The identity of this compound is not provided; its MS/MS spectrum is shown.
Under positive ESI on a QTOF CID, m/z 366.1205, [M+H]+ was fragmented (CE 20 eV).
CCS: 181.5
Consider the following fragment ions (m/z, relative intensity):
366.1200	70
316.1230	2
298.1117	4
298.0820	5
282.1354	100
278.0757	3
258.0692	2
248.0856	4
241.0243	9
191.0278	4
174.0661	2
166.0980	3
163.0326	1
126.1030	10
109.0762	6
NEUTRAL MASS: 365.1122
PRECURSOR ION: C16H18F2N5OS+
FRAGMENTS: 282.1354 C15H16N5O+; 241.0243 C10H7F2N2OS+; 126.1030 C6H12N3+
FORMULA: C16H17F2N5OS
RDBE: 10
GROUPS: amide; thioether; benzene ring; imidazole; pyrazole
SMILES: c1cccc2c1nc(SC(F)F)n2CC(=O)NC(C)Cn1cccn1
NAME: 2-{2-[(difluoromethyl)sulfanyl]-1H-1,3-benzodiazol-1-yl}-N-[1-(1H-pyrazol-1-yl)propan-2-yl]acetamide
